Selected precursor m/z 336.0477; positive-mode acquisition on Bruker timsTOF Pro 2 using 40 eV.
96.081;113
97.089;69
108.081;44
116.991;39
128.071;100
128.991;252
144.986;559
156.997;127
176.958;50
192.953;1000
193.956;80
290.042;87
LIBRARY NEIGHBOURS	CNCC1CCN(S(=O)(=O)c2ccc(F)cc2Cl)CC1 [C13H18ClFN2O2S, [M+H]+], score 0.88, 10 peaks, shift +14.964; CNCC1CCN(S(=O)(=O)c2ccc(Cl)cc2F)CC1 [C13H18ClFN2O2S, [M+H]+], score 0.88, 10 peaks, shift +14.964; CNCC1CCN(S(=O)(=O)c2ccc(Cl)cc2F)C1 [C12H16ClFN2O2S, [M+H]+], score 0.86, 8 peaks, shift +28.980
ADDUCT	[M+H]+
NEUTRAL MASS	335.0394
CANDIDATE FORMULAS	C13H15ClFNO4S (+3.0 ppm), C10H10F5NO6 (-7.2 ppm), C11H15Cl2N5OS (+8.9 ppm), C10H15ClN5O2PS (+9.4 ppm); 96 CHNOPSFCl formulas within 10 ppm
FORMULA	C13H15ClFNO4S
SMILES	CC1C(C(=O)O)CCCN1S(=O)(=O)c1ccc(Cl)cc1F
